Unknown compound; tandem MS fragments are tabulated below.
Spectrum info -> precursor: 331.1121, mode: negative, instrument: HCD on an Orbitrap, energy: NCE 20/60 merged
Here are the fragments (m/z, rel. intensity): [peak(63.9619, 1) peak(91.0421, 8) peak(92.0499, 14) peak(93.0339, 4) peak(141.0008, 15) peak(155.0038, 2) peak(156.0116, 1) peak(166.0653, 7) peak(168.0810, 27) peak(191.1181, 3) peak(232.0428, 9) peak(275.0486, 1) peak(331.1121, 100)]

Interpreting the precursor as [M-H]- gives M = 331.1121 + 1.0073, i.e. 332.1194 Da.
The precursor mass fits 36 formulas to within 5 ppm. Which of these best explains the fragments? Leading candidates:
C17H20N2O3S -0.3 ppm, 100%
C8H22FN6O3PS -0.6 ppm, 100%
C15H14F2N6O -1.0 ppm, 77%
C11H21N6O2PS +2.8 ppm, 100%
C10H17FN8O2S +4.4 ppm, 99%
Result: C17H20N2O3S (-0.3 ppm, RDBE 9). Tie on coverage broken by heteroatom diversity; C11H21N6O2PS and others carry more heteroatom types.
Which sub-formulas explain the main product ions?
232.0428 C12H10NO2S-, loss of C5H9NO
141.0008 C6H5O2S-, loss of C11H14N2O
92.0499 C6H6N-, loss of C11H13NO3S
91.0421 C6H5N-, loss of C11H14NO3S
Structure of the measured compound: N-(sec-butyl)-2-[(phenylsulfonyl)amino]benzamide, C17H20N2O3S, CCC(C)NC(=O)c1ccccc1NS(=O)(=O)c1ccccc1.
Similar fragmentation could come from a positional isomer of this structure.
